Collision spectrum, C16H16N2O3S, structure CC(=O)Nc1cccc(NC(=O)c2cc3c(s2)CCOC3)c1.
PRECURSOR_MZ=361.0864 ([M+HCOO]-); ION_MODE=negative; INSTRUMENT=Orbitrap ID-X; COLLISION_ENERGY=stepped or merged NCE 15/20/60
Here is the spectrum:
44.9978 8
109.0112 32
133.0401 23
139.0216 18
175.0505 33
315.0814 100
